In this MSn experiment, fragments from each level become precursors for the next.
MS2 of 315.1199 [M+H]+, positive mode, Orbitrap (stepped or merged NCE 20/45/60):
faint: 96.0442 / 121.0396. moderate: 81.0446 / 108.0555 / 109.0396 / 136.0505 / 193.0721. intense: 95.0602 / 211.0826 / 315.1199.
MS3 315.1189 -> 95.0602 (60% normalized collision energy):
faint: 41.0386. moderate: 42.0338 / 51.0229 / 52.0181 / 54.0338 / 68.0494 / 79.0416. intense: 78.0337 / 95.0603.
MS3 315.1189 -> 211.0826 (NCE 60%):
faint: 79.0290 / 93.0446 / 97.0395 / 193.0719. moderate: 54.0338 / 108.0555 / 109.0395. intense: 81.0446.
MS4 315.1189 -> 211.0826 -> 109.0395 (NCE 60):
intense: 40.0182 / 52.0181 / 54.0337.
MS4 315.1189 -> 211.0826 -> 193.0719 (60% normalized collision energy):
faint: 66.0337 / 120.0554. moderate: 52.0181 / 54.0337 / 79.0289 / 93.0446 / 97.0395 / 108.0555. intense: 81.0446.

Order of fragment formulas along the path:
C14H15N6O3+ -(C9H8N4O3)-> C5H7N2+
FORMULA: C14H14N6O3
SMILES: Cn1c(=O)c2c(ncn2CC(=O)Nc2ccncc2)n(C)c1=O
